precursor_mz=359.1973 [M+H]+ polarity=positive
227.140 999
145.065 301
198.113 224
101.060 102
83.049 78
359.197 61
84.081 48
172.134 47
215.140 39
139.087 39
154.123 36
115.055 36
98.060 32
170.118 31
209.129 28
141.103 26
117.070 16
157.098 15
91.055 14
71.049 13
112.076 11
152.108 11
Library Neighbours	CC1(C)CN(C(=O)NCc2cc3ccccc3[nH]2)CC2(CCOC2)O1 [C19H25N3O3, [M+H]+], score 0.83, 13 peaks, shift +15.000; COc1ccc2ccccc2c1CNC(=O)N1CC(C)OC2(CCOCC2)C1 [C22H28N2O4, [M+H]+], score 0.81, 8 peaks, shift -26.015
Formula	C20H26N2O4
Fragments	227.140 C11H19N2O3+; 198.113 C10H16NO3+; 145.065 C10H9O+
Smiles	Cc1oc2ccccc2c1CNC(=O)N1CC(C)(C)OC2(CCOC2)C1
Name	7,7-dimethyl-N-[(2-methyl-1-benzofuran-3-yl)methyl]-2,6-dioxa-9-azaspiro[4.5]decane-9-carboxamide
Instrument	Bruker timsTOF Pro 2
Collision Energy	20/40/60 eV combined
Ccs	183.9
